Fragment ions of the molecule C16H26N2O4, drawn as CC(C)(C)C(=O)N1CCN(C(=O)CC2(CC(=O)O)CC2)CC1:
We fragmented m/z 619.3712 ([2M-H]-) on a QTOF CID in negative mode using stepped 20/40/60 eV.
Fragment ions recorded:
95.0508 2
139.0399 9
169.1349 9
309.1830 100
